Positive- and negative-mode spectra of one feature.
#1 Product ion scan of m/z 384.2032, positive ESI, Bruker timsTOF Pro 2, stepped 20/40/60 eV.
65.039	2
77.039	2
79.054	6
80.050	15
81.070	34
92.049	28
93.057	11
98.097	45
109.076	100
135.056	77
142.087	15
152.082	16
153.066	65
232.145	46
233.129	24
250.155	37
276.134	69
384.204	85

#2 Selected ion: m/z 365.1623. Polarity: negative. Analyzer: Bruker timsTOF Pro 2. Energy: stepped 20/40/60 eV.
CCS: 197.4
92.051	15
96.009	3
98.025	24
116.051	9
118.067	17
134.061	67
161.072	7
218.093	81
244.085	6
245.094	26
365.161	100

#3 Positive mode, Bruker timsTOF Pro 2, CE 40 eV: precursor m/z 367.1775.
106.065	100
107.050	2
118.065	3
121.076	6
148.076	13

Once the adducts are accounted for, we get 366.1694 from 384.2032 as [M+NH4]+, 366.1696 from 365.1623 as [M-H]-, 366.1702 from 367.1775 as [M+H]+.
- Which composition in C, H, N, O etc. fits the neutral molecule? C20H22N4O3
- Product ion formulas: from the [M+H]+ precursor, 148.076 C9H10NO+, 121.076 C7H9N2+, 106.065 C7H8N+
- Annotation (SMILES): CC(=O)Nc1ccc(CNC(=O)C2CC(=O)N(C)C2c2cccnc2)cc1
